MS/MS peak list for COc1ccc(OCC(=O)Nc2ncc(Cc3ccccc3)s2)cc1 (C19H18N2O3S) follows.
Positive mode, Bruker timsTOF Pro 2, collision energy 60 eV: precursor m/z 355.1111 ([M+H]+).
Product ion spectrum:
91.054 100
130.066 85
147.027 30
115.054 30
189.049 26
77.038 25
203.064 20
217.043 19
113.017 17
191.064 14
92.026 12
107.049 9
109.065 7
103.054 6
176.053 6
157.076 6
79.054 5
117.063 5
132.081 4
135.026 4
